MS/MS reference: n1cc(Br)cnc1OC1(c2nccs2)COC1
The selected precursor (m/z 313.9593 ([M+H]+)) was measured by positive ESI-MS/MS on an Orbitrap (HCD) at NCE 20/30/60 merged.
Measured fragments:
58.9948 28
80.0492 2
110.0058 4 C5H4NS+
111.0136 3 C5H5NS+
112.0215 24 C5H6NS+
124.0216 6 C6H6NS+
140.0166 100 C6H6NOS+
174.9504 10 C4H4BrN2O+
295.9494 5 C10H7BrN3OS+
313.9599 6 C10H9BrN3O2S+
